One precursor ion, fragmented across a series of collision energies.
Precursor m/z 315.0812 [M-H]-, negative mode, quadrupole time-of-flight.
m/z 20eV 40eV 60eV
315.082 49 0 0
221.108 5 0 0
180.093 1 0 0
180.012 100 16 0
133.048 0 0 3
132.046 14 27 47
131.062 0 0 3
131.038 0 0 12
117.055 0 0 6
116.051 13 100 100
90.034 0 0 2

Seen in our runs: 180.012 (C8H6NO2S-) tops the low-energy scan, 116.051 (C8H6N-) tops the high-energy scan.
Formula	C16H16N2O3S
Smiles	Cc1cc(C#N)ccc1S(=O)(=O)NC(CO)c1ccccc1
